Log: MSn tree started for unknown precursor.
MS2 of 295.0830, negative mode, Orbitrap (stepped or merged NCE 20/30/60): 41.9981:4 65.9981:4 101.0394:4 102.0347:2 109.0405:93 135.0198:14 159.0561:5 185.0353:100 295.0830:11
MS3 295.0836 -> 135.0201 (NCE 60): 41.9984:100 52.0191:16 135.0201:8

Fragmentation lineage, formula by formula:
C15H11N4O3- -(C9H8N2O)-> C6H3N2O2-
Ion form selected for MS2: [M-H]-. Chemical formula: C15H12N4O3. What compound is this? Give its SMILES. O=C(Cc1n[nH]c(=O)c2ccccc12)Nc1ccc[nH]c1=O.
